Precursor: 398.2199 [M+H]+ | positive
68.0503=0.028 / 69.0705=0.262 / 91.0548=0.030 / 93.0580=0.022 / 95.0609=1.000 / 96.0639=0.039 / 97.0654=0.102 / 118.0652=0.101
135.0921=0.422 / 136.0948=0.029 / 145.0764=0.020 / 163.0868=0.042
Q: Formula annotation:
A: C21H27N5O3
Q: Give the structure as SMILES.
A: CC(NC(=O)C1CCCC1)C(=O)Nc1cccc(NC(=O)C(C)n2cccn2)c1
Q: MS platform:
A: Bruker timsTOF Pro 2
Q: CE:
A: 60 eV
Q: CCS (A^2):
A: 198.7
